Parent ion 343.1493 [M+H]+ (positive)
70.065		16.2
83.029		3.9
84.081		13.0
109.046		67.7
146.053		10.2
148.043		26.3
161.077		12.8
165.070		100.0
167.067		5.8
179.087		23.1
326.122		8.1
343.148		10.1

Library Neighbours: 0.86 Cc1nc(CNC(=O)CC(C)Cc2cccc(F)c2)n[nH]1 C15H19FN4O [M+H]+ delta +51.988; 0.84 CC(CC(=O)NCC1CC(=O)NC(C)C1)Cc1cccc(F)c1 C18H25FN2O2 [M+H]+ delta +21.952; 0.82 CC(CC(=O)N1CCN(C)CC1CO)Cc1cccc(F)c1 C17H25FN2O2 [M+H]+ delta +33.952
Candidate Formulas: C16H23FN2O3S (+2.0 ppm), C14H25F3N2S2 (+2.6 ppm), C14H25F2O5P (+3.7 ppm); 66 CHNOPSFCl formulas within 10 ppm
Formula: C16H23FN2O3S
Neutral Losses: H3N (ammonia) to 326.122
Groups: amide, sulfonamide, benzene ring, pyrrolidine, aryl fluoride
Smiles: c1(CC(C)CC(=O)N2CCCC2CS(N)(=O)=O)cccc(F)c1
Instrument: Bruker timsTOF Pro 2
Collision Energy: 20/40/60 eV combined
Ccs: 170.1
